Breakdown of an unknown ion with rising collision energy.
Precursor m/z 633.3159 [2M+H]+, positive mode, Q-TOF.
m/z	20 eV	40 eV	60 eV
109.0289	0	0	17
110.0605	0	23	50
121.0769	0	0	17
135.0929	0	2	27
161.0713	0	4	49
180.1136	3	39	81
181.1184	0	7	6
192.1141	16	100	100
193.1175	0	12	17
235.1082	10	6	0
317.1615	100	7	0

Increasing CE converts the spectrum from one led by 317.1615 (C16H21N4O3+) to one led by 192.1141 (C10H14N3O+).
Empirical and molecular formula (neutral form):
C16H20N4O3
Connectivity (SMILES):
Cc1ccoc1C(=O)NCC1CC(=O)N(C)C1c1cnn(C)c1
